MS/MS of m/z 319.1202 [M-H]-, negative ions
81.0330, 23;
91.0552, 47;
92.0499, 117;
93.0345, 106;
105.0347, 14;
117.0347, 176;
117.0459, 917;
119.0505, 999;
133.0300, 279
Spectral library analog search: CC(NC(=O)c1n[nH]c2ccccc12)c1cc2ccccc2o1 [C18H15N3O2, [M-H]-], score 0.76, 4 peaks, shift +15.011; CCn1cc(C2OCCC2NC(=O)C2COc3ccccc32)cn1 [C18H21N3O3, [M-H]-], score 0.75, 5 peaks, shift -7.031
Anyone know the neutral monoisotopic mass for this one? 320.1273
Candidate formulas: C18H16N4O2 (+0.5 ppm), C15H17FN4O3 (-3.1 ppm), C10H20F4N4OS (-6.0 ppm), C12H21ClN4O4 (+7.3 ppm), C12H20F4O5 (+8.7 ppm); 50 CHNOPSFCl formulas within 10 ppm
What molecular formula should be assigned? C18H16N4O2
RDB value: 13
Tentative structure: c1nnc(CNC(=O)C2COc3ccccc32)n1-c1ccccc1
MS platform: Bruker timsTOF Pro 2
CE: 60 eV
CCS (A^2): 171.1
